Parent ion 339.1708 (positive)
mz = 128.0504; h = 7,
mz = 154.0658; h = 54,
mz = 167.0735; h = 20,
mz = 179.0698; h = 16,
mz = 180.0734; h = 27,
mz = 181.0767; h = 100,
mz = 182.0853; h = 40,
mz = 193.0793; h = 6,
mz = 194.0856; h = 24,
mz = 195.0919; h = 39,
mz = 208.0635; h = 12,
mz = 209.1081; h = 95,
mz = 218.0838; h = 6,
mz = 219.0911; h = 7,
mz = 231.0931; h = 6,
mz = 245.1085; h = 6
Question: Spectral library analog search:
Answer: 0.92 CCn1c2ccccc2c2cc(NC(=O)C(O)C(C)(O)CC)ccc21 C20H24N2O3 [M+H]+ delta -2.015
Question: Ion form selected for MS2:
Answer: [M+H]+
Question: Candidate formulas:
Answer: C20H22N2O3 (+1.4 ppm), C17H26ClF3O (+3.2 ppm), C20H22F4 (-6.6 ppm), C10H23ClF4N6 (+7.8 ppm); 45 CHNOPSFCl formulas within 10 ppm
Question: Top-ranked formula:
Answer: C20H22N2O3
Question: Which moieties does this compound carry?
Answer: amide; alcohol; benzene ring; indole
Question: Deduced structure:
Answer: CCn1c2ccccc2c2cc(NC(=O)C(O)C3(O)CCC3)ccc21
Question: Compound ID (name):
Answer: N-(9-ethyl-9H-carbazol-3-yl)-2-hydroxy-2-(1-hydroxycyclobutyl)acetamide
Question: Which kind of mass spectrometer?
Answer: Bruker timsTOF Pro 2
Question: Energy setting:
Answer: 60 eV
Question: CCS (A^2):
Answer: 188.4
